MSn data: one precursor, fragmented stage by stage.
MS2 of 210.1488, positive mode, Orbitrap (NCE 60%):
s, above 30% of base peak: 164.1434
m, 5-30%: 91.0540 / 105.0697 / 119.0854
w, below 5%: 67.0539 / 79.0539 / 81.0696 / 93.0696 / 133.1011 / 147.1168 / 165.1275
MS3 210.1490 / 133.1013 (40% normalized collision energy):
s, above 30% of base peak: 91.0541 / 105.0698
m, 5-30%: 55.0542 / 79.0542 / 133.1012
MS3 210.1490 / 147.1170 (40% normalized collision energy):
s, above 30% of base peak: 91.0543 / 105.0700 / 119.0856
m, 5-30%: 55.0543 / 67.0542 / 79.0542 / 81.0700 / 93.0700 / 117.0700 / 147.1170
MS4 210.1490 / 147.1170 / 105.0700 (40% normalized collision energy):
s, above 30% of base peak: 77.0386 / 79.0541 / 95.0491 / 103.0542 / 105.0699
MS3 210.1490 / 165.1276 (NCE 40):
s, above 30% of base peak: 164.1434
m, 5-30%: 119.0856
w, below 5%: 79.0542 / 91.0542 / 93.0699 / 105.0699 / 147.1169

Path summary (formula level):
C12H20NO2+, minus C2H7NO2 gives C10H13+
C12H20NO2+, minus CH5NO2 gives C11H15+, minus C3H6 gives C8H9+
C12H20NO2+, minus CH3NO gives C11H17O+
Q: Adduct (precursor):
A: [M+H]+
Q: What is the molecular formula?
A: C12H19NO2
Q: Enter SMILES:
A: C1C2CC3CC1CC(C(N)C(=O)O)(C2)C3
